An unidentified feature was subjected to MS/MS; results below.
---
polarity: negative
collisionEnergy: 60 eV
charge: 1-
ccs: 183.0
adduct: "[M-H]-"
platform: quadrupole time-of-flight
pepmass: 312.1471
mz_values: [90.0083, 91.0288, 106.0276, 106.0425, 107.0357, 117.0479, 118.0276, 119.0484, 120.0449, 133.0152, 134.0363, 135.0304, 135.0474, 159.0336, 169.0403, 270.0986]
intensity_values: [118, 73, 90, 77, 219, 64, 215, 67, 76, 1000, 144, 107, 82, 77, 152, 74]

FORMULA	C16H19N5O2
GROUPS	methoxy; nitrile; urea; benzene ring; pyrazole
SMILES	COc1cccc(CNC(=O)Nc2nn(C(C)C)cc2C#N)c1
